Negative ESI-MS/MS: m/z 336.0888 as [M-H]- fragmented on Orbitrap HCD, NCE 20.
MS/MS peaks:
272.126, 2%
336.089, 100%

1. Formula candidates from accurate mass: C14H18F3NO3S (+0.4 ppm), C9H19ClF3N5OS (+2.9 ppm), C11H16F5NO5 (+3.6 ppm), C10H20N5O4PS (-3.8 ppm); 37 CHNOPSFCl formulas within 5 ppm
2. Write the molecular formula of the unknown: C14H18F3NO3S
3. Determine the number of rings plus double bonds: 5
4. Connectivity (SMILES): Cc1cc(C(F)(F)F)ccc1S(=O)(=O)NC1CCCOCC1
